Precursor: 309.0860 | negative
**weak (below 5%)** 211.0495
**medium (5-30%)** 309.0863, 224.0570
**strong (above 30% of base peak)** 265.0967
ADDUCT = [M-H]-
CANDIDATE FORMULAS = C15H13F3N2O2 (+1.2 ppm), C10H16F6N2S (-1.8 ppm), C13H18N4OS2 (+3.5 ppm), C9H15F5N2O4 (-6.2 ppm), C17H14N2O4 (-6.7 ppm); 60 CHNOPSFCl formulas within 10 ppm
FORMULA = C15H13F3N2O2
SMILES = O=C(O)C1CCN(c2ccnc3cc(C(F)(F)F)ccc23)C1
INSTRUMENT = Bruker timsTOF Pro 2
COLLISION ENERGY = 20 eV
CCS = 172.0
